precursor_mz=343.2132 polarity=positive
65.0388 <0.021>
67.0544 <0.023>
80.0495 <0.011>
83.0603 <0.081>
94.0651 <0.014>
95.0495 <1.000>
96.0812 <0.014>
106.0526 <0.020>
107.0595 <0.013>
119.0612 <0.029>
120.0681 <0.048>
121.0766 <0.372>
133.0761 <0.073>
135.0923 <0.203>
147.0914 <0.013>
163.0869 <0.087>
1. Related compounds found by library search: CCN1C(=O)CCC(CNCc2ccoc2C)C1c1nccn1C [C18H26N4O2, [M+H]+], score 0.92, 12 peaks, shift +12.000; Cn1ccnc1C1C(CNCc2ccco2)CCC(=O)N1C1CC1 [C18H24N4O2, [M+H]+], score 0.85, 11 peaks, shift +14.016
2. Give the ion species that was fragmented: [M+H]+
3. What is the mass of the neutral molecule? 342.2056
4. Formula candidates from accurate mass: C19H26N4O2 (+1.0 ppm), C16H27FN4O3 (-2.3 ppm), C17H31N2O3P (-3.8 ppm); 33 CHNOPSFCl formulas within 10 ppm
5. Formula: C19H26N4O2
6. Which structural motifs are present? lactam; secondary amine; furan; imidazole
7. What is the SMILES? Cc1ccc(CNCC2CCC(=O)N(C3CC3)C2c2nccn2C)o1
8. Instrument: Bruker timsTOF Pro 2
9. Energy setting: 60 eV
10. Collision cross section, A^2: 177.8
